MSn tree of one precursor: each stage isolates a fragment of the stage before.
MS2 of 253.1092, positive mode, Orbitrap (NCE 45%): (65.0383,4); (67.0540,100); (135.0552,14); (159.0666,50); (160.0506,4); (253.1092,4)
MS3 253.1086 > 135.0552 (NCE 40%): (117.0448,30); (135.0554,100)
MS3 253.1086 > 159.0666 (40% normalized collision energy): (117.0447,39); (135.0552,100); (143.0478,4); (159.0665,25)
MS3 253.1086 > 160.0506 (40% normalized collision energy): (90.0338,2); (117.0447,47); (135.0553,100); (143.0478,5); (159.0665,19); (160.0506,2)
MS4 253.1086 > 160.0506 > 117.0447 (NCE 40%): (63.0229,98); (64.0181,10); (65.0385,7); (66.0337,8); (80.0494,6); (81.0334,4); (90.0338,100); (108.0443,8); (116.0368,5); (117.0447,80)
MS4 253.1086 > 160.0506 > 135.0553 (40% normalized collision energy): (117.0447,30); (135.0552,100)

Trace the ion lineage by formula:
C14H13N4O+ -(C7H6N2)-> C7H7N2O+
C14H13N4O+ -(C6H6O)-> C8H7N4+
Adduct: [M+H]+
Formula: C14H12N4O
Smiles: C1=CCC(c2nc(-c3nccc4[nH]ccc34)no2)C1
